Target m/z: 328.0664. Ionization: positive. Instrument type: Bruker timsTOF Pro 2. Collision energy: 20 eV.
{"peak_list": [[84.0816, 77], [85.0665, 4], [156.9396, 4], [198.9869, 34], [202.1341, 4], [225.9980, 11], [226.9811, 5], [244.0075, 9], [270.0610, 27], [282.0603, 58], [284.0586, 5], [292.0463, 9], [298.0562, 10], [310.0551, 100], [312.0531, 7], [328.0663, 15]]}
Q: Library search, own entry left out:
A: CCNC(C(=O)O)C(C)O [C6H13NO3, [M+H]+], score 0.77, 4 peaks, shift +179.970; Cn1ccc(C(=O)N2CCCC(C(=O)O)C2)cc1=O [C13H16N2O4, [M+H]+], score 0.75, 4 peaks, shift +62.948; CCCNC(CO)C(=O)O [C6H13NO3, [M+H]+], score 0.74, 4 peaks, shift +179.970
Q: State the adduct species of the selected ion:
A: [M+H]+
Q: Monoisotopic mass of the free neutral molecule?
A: 327.0582
Q: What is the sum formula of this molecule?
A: C13H18BrN3O2
Q: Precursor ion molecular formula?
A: C13H19BrN3O2+
Q: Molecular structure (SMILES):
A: CC(C)c1ncc(Br)c(C(=O)NC2(CCO)CC2)n1
